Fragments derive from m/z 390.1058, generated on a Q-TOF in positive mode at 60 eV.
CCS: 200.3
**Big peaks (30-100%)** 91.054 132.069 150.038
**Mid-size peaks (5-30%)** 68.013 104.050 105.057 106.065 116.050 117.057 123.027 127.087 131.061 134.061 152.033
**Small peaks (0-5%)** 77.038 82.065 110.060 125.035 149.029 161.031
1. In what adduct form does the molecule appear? [M+H]+
2. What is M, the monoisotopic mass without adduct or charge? 389.0980
3. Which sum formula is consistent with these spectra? C17H19N5O2S2
4. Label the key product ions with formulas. 127.087 C6H11N2O+; 110.060 C6H8NO+; 106.065 C7H8N+; 105.057 C7H7N+; 104.050 C7H6N+; 91.054 C7H7+; 68.013 C3H2NO+
5. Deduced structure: Cc1ccccc1Nc1nnc(SCC(=O)Nc2cc(C(C)C)no2)s1
6. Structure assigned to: 2-({5-[(2-methylphenyl)amino]-1,3,4-thiadiazol-2-yl}sulfanyl)-N-[3-(propan-2-yl)-1,2-oxazol-5-yl]acetamide
